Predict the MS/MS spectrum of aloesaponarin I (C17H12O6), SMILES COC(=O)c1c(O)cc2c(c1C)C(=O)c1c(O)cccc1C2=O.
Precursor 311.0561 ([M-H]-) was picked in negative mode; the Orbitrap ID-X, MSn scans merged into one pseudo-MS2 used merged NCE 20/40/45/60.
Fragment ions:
# moderate
195.045,223.039,225.055,253.050,279.028,283.060
# intense
224.047,311.054
